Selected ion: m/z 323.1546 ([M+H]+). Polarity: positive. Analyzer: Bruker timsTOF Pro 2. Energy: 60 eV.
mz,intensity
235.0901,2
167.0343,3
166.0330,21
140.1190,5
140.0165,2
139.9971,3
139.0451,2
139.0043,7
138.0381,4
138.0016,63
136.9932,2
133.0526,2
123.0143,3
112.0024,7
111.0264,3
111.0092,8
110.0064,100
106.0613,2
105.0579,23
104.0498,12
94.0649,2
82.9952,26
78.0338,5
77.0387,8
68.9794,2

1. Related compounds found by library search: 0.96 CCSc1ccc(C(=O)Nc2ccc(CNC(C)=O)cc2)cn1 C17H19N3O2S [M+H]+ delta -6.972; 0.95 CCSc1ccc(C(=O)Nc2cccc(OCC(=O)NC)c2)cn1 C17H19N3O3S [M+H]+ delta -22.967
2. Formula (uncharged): C15H22N4O2S
3. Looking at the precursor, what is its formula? C15H23N4O2S+
4. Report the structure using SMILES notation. CCSc1ccc(C(=O)N2CCCCC2CNC(N)=O)cn1
